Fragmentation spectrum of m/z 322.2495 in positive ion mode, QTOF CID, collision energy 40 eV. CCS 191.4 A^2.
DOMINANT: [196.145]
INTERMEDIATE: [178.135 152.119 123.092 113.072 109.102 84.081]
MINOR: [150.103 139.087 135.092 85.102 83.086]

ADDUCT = [M+H]+
FORMULA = C18H31N3O2
SMILES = CCC(CC(=O)N1CCC(c2ccnn2CCO)CC1)C(C)C
